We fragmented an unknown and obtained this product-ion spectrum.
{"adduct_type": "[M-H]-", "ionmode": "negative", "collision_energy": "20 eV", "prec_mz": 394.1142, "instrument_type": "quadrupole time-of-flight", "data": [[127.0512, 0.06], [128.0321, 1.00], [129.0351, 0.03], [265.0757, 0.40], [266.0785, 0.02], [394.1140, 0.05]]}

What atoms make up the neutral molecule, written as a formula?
C19H20ClF2N3O2
In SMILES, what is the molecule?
CN(CC(=O)NCCc1ccc(Cl)cc1)CC(=O)Nc1cc(F)cc(F)c1
